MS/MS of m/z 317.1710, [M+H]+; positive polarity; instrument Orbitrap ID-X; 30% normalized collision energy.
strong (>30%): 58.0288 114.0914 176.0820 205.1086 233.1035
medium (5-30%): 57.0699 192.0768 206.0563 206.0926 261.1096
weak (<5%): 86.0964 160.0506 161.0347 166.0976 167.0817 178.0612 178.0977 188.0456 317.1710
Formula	C15H20N6O2
Smiles	CN(C)C(=O)c1ccnc(NC(=O)c2cn(C(C)(C)C)nn2)c1
